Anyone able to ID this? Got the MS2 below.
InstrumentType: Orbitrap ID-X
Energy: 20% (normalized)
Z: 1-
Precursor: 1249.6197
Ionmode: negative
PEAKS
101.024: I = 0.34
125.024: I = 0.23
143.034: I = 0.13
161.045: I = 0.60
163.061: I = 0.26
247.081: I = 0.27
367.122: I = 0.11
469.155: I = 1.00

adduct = [M+HCOO]-
formula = C59H96O25
smiles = CC1OC(OC2C(CO)OC(OC(=O)C34CCC(C)(C)CC3C3=CCC5C6(C)CCC(OC7OCC(O)C(O)C7OC7OC(CO)C(O)C(O)C7OC7OC(C)C(O)C(O)C7O)C(C)(C)C6CCC5(C)C3(C)CC4)C(O)C2O)C(O)C(O)C1O
